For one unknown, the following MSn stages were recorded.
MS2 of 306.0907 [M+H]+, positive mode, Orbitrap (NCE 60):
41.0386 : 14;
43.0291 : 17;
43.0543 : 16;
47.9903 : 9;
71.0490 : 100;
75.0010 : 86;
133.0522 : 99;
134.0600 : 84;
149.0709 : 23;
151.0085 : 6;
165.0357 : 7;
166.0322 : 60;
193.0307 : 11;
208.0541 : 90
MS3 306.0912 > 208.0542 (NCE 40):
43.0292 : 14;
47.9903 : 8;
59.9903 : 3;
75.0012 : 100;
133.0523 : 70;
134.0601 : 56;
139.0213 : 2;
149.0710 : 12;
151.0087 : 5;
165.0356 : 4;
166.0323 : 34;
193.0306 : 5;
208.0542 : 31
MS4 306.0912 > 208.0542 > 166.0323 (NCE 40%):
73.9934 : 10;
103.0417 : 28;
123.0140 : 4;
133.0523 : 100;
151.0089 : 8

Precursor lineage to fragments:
C14H16N3O3S+ -(C5H6O2)-> C9H10N3OS+ -(CH2N2)-> C8H8NOS+
{"formula": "C14H15N3O3S", "smiles": "COc1ccc(-c2nnc(NC(=O)C3CCCO3)s2)cc1"}
